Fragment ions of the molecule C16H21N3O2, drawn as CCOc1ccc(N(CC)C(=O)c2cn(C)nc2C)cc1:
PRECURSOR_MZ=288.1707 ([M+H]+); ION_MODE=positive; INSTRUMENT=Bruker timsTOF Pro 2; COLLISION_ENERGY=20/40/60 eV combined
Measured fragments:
mz        Rel. Int.
===================
288.171   100
123.056   34
82.030    12
164.072   12
136.040   9
108.045   7
192.103   6
164.108   5
136.077   5
135.033   4
205.135   3
81.035    2
230.093   2
Ion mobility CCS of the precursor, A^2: 172.1
